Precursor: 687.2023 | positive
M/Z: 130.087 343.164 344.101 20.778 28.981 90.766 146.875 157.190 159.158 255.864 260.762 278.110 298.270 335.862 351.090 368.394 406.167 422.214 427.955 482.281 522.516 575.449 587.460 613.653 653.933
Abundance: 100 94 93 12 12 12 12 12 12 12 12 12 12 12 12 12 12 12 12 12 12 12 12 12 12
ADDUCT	[2M+H]+
FORMULA	C17H14FN3O4
SMILES	Cc1c(C(=O)NCc2ccc(C(=O)O)o2)cnn1-c1ccccc1F
NAME	5-({[1-(2-fluorophenyl)-5-methyl-1H-pyrazol-4-yl]formamido}methyl)furan-2-carboxylic acid
INSTRUMENT	Bruker timsTOF Pro 2
COLLISION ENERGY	20/40/60 eV combined
CCS	250.9
